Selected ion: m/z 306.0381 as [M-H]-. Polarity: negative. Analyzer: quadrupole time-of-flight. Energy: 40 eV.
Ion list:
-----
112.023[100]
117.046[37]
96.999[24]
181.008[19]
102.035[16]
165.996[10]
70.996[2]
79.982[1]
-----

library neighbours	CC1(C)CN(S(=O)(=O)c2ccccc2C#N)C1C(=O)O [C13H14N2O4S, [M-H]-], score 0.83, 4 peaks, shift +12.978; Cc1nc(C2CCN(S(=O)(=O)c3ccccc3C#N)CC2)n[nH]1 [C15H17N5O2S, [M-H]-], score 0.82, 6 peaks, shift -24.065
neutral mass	307.0449
formula	C13H13N3O2S2
smiles	c1(S(=O)(=O)NCCc2nc(C)cs2)cccc(C#N)c1
